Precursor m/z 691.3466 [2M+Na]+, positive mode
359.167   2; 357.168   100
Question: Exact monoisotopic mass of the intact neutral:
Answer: 334.1794
Question: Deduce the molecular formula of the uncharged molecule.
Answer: C20H22N4O
Question: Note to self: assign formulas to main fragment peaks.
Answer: 357.168 C20H22N4NaO+
Question: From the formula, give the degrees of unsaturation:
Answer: 12
Question: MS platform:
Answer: Bruker timsTOF Pro 2
Question: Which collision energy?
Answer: 60 eV
Question: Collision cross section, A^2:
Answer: 256.7
